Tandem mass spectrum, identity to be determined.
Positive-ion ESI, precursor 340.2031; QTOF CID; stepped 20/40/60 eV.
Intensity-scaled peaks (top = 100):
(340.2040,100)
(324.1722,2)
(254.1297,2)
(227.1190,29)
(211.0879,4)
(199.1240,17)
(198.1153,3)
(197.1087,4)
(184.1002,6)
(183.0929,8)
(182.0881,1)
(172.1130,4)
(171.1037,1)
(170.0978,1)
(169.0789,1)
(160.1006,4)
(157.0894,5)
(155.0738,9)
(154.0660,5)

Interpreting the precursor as [M+H]+ gives M = 340.2031 - 1.0073, i.e. 339.1958 Da.
Considering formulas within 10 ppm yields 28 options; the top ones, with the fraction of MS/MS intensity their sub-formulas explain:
C11H27FN7O2P +3.1 ppm, 80%
C20H25N3O2 +3.4 ppm, 93%
C13H22FN9O +7.9 ppm, 71%
C20H25N3O2 accounts for the largest share of fragment intensity and is selected (+3.4 ppm, RDBE 10).
Peak-by-peak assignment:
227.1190 C14H15N2O+, loss of C6H11NO
199.1240 C13H15N2+, loss of C7H11NO2
184.1002 C12H12N2+, loss of C8H14NO2
183.0929 C12H11N2+, loss of C8H15NO2
155.0738 C11H9N+, loss of C9H17N2O2
Which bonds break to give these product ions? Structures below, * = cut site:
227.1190 *C(=O)c1cncc(-c2ccc(N(C)C)cc2)c1
199.1240 *c1cncc(-c2ccc(N(C)C)cc2)c1
155.0738 *c1ccc(-c2cncc(*)c2)cc1
Annotated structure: 1-{5-[4-(dimethylamino)phenyl]pyridine-3-carbonyl}-4-methylpiperidin-4-ol (C20H25N3O2), CN(C)c1ccc(-c2cncc(C(=O)N3CCC(C)(O)CC3)c2)cc1
